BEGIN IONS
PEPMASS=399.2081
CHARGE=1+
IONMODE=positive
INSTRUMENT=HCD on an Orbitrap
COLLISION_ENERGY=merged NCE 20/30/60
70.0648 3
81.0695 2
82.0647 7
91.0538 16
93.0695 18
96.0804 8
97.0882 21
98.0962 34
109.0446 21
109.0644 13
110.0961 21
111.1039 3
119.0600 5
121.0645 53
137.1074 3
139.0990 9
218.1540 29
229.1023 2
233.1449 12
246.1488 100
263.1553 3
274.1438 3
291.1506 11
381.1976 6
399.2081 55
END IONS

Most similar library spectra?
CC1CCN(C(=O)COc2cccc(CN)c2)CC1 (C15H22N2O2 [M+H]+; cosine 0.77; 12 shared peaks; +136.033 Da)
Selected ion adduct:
[M+H]+
Molecular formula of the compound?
C23H27FN2O3
Which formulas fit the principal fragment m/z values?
246.1488 C15H20NO2+, 218.1540 C14H20NO+, 121.0645 C8H9O+, 98.0962 C6H12N+, 97.0882 C6H11N+
Which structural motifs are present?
amide, benzene ring, piperidine, aryl fluoride
Identify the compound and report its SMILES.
Cc1cccc(OCC(=O)N2CCCC(C)(C(=O)NCc3cccc(F)c3)C2)c1
Annotated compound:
N-[(3-FLUOROPHENYL)METHYL]-3-METHYL-1-[2-(3-METHYLPHENOXY)ACETYL]PIPERIDINE-3-CARBOXAMIDE
